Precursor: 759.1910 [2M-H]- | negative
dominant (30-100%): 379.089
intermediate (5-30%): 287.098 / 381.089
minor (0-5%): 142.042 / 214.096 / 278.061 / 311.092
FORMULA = C16H20N4O3S2
FRAGMENTS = 287.098 C14H15N4OS-
SMILES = Cc1cc(N2CCCS2(=O)=O)ccc1C(=O)Nc1nnc(C(C)C)s1
INSTRUMENT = Bruker timsTOF Pro 2
COLLISION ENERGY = stepped 20/40/60 eV
CCS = 267.7
